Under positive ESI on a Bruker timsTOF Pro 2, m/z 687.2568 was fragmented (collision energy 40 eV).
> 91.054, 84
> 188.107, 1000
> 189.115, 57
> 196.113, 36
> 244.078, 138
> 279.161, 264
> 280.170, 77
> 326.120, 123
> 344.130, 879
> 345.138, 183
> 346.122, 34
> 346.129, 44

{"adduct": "[2M+H]+", "formula": "C19H21NO3S", "fragments": "344.130 C19H22NO3S+, 326.120 C19H20NO2S+, 244.078 C14H14NOS+, 188.107 C12H14NO+, 91.054 C7H7+", "diagnostic_ions": "91.054 = benzyl/tropylium", "smiles": "CC1CC1C(=O)Nc1cccc(CS(=O)(=O)Cc2ccccc2)c1"}
